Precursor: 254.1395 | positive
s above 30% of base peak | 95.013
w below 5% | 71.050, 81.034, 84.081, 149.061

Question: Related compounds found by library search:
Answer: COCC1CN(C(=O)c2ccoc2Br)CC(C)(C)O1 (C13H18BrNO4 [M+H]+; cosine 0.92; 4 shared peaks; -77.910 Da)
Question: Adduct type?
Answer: [M+H]+
Question: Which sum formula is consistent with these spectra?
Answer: C13H19NO4
Question: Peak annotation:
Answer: 95.013 C5H3O2+; 84.081 C5H10N+
Question: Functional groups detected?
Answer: amide, methoxy, morpholine, furan
Question: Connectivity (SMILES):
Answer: N1(C(=O)c2ccoc2)CC(COC)OC(C)(C)C1
Question: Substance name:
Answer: 4-(furan-3-carbonyl)-6-(methoxymethyl)-2,2-dimethylmorpholine
Question: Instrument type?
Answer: Bruker timsTOF Pro 2
Question: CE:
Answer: 40 eV
Question: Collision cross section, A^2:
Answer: 153.3
